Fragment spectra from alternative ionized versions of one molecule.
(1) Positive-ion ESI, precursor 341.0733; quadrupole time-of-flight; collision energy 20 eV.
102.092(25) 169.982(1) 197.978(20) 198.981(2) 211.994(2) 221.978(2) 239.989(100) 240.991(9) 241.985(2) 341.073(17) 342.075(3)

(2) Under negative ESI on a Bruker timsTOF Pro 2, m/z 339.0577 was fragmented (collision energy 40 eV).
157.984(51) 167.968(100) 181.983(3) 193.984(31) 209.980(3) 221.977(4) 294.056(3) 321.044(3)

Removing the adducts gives 340.0660 from 341.0733 as [M+H]+; 340.0650 from 339.0577 as [M-H]-.
Which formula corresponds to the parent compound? C15H17ClN2O3S
Which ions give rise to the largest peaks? from the [M+H]+ precursor, 239.989 C10H7ClNO2S+, 197.978 C8H5ClNOS+, 102.092 C5H12NO+
Structure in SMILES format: CC1COCCN1C(=O)CC1Sc2ccc(Cl)cc2NC1=O
